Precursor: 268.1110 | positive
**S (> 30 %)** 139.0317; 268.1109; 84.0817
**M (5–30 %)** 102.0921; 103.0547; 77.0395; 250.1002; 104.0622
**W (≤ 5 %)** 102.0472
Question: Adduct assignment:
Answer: [M+H]+
Question: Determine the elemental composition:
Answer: C14H18ClNO2
Question: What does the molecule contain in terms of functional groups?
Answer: amide, alcohol, benzene ring, piperidine, aryl chloride
Question: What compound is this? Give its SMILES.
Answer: Cc1cccc(Cl)c1CC(=O)N1CCCC(O)C1
Question: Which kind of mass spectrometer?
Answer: Bruker timsTOF Pro 2
Question: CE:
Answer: 20/40/60 eV combined
